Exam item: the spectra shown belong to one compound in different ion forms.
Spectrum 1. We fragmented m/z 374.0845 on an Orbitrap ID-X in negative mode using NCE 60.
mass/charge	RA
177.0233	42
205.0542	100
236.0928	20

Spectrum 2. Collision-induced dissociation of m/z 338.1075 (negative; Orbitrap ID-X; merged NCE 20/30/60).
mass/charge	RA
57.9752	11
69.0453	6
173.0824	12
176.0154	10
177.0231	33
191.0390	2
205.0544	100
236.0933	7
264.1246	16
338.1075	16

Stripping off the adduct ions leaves 339.1151 from 374.0845 as [M+Cl]-, 339.1148 from 338.1075 as [M-H]-.
Q: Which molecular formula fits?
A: C17H17N5OS
Q: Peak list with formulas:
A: from the [M-H]- precursor, 205.0544 C9H9N4S-, 173.0824 C9H9N4-, 57.9752 CNS-
Q: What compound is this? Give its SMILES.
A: c1ccccc1NC(=O)CSc1nnc(-c2cccnc2)n1CC
